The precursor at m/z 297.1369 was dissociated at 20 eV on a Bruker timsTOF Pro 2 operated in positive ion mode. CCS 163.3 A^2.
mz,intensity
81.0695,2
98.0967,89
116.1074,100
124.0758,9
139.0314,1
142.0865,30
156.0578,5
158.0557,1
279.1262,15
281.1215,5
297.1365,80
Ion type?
[M+H]+
Exact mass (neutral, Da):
296.1292
Calculated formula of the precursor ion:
C15H22ClN2O2+
Base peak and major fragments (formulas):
142.0865 C7H12NO2+; 116.1074 C6H14NO+; 98.0967 C6H12N+
m/z 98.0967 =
C6H12N+
Proposed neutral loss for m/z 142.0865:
C8H10ClN
What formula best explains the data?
C15H21ClN2O2
Rings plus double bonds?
6
Please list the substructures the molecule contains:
alcohol, urea, benzene ring, piperidine, aryl chloride
What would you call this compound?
rac-(3R,5S)-N-[2-(3-chlorophenyl)ethyl]-3-hydroxy-5-methylpiperidine-1-carboxamide
Proposed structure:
CC1CC(O)CN(C(=O)NCCc2cccc(Cl)c2)C1
